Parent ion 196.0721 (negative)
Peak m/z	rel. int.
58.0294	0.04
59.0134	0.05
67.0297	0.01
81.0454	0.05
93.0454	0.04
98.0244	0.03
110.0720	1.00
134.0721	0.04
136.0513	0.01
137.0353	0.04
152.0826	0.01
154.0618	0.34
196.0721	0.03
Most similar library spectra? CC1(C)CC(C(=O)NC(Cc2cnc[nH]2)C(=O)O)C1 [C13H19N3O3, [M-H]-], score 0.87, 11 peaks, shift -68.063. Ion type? [M-H]-. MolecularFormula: C8H11N3O3. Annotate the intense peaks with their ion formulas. 154.0618 C6H8N3O2-; 137.0353 C6H5N2O2-; 134.0721 C7H8N3-; 110.0720 C5H8N3-; 93.0454 C5H5N2-; 81.0454 C4H5N2-; 59.0134 C2H3O2-; 58.0294 C2H4NO-. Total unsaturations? 5. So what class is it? Organic acids and derivatives > Carboxylic acids and derivatives > Amino acids, peptides, and analogues. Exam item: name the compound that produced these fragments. N-Acetyl-L-histidine. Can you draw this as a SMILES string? CC(=O)NC(Cc1cnc[nH]1)C(=O)O. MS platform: Orbitrap ID-X. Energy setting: 30% (normalized).
